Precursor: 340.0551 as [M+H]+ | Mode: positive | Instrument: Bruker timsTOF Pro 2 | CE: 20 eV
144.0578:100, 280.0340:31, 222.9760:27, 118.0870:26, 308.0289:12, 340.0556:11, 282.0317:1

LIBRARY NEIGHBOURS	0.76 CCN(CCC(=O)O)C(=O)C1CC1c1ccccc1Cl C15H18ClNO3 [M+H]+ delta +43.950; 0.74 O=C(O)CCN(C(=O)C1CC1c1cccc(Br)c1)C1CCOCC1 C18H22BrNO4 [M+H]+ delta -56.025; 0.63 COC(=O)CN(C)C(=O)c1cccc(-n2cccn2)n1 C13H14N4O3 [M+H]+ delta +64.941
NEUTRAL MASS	339.0470
FORMULA	C15H18BrNO3
FRAGMENTS	308.0289 C14H15BrNO2+, 280.0340 C13H15BrNO+, 222.9760 C10H8BrO+, 144.0578 C10H8O+, 118.0870 C5H12NO2+
NEUTRAL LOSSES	CH4O (methanol) to 308.0289
NAME	methyl 2-{[2-(4-bromophenyl)cyclopropyl]formamido}-2-methylpropanoate
SMILES	COC(=O)C(C)(C)NC(=O)C1CC1c1ccc(Br)cc1
